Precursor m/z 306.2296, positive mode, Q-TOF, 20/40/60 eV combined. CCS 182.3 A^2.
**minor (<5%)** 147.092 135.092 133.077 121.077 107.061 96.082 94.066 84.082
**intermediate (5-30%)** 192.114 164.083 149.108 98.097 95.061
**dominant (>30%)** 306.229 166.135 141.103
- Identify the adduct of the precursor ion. [M+H]+
- State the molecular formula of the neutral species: C16H27N5O
- State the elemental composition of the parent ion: C16H28N5O+
- What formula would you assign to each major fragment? 192.114 C10H14N3O+, 166.135 C9H16N3+, 164.083 C8H10N3O+, 149.108 C9H13N2+, 141.103 C7H13N2O+, 121.077 C7H9N2+, 98.097 C6H12N+, 95.061 C5H7N2+
- Proposed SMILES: N1(C)CCC(NC(=O)N2CCC(c3c[nH]nc3C)CC2)CC1
